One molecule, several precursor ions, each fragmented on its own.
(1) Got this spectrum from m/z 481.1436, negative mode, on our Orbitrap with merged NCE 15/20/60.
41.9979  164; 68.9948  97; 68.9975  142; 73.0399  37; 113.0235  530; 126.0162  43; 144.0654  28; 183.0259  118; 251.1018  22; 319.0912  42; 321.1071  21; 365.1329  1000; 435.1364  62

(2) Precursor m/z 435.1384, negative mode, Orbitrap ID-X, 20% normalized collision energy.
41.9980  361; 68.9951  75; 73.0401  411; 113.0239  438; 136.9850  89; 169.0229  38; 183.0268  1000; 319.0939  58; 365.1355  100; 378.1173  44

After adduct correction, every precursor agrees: 436.1454 from 481.1436 as [M+HCOO]-; 436.1457 from 435.1384 as [M-H]-.
Q: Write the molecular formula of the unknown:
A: C18H23F3N2O7
Q: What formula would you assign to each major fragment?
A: from the [M+HCOO]- precursor, 435.1364 C18H22F3N2O7-, 365.1329 C15H20F3N2O5-, 319.0912 C13H14F3N2O4-, 68.9975 C3HO2-, 41.9979 CNO-
Q: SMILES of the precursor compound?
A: CCOC(=O)C1C(c2cc(OC)c(OC)c(OC)c2)NC(=O)N(C)C1(O)C(F)(F)F
